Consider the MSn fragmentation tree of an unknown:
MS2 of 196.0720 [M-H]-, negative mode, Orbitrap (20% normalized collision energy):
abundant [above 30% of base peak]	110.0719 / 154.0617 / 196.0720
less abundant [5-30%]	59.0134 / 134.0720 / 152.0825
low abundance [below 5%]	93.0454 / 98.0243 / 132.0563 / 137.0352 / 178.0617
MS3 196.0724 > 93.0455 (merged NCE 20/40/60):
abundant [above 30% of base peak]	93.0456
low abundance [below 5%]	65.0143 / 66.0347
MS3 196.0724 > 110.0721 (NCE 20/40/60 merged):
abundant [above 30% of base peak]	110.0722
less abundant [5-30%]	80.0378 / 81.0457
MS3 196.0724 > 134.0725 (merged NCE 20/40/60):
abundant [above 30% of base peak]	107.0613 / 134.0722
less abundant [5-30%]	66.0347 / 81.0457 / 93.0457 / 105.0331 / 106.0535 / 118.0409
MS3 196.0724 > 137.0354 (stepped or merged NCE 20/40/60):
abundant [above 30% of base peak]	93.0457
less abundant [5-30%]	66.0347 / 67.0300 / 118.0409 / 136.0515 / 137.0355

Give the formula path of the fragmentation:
C8H10N3O3- -(C3H5NO3)-> C5H5N2-
C8H10N3O3- -(C3H2O3)-> C5H8N3-
C8H10N3O3- -(CH2O3)-> C7H8N3-
C8H10N3O3- -(C2H5NO)-> C6H5N2O2-
Q: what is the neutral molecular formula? C8H11N3O3. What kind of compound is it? Carboxylic acids and derivatives / Amino acids, peptides, and analogues. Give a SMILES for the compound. CC(=O)NC(Cc1cnc[nH]1)C(=O)O. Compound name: N-Acetyl-L-histidine.
